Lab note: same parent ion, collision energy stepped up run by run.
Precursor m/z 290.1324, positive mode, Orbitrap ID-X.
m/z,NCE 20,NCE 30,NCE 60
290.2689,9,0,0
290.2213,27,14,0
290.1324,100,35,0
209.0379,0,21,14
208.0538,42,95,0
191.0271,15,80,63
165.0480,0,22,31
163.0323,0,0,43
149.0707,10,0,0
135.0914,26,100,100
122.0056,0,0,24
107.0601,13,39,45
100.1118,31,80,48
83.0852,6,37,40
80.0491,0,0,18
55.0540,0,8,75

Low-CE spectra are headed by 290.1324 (C15H20N3OS+); high-CE spectra are headed by 135.0914 (C8H11N2+).
What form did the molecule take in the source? [M+H-H2O]+
Which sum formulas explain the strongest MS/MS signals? 208.0538 C9H10N3OS+, 191.0271 C9H7N2OS+, 165.0480 C8H9N2S+, 163.0323 C8H7N2S+, 149.0707 C8H9N2O+, 135.0914 C8H11N2+, 100.1118 C6H14N+, 83.0852 C6H11+
Provide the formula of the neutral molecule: C15H21N3O2S
Putative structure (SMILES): Cc1nc(-c2c[nH]c(C(=O)NC(C)(C)C(C)(C)O)c2)cs1
